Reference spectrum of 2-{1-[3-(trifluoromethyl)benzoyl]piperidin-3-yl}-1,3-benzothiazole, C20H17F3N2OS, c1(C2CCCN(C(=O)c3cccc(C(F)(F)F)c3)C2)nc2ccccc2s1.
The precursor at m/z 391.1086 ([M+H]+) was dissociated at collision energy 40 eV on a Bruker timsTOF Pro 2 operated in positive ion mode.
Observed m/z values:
# Major, over 30%
173.022 / 202.069
# Moderate, 5 to 30%
187.046 / 204.066
# Minor, up to 5%
145.027 / 176.053 / 391.109
CCS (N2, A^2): 186.0
